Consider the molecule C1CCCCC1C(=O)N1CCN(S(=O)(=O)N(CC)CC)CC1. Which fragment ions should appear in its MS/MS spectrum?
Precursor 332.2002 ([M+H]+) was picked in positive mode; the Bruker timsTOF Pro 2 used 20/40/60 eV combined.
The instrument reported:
83.0859,100 [C6H11+] 222.1277,98 [C8H20N3O2S+] 332.2007,38 [C15H30N3O3S+] 149.0389,29 74.0968,15 [C4H12N+] 111.0813,12 [C7H11O+] 85.0762,10 [C4H9N2+] 224.1249,6
